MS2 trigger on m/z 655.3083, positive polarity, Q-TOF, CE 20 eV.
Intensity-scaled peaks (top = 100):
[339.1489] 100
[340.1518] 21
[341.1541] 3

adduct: [2M+Na]+
neutral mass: 316.1587
formula: C18H21FN2O2
precursor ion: C36H42F2N4NaO4+
rdbe: 9
